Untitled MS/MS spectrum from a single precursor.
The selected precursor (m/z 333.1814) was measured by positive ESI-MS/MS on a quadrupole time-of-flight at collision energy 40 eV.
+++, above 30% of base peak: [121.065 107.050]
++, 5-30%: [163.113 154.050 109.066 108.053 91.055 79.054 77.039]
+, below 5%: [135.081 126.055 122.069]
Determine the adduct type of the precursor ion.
[M+H]+
What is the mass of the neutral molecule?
332.1736
What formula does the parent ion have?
C18H25N2O4+
Fragment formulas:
121.065 C8H9O+; 107.050 C7H7O+; 91.055 C7H7+
Which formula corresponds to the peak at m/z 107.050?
C7H7O+
Which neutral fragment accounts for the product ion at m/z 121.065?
C10H16N2O3
Key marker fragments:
91.055 = benzyl/tropylium; 77.039 = phenyl
Which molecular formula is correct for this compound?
C18H24N2O4
Unsaturation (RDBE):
8
Functional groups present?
amide, imide, benzene ring
Inferred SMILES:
CC(C)COc1ccccc1CNC(=O)CCN1C(=O)CCC1=O
Chemical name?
3-(2,5-dioxopyrrolidin-1-yl)-N-{[2-(2-methylpropoxy)phenyl]methyl}propanamide
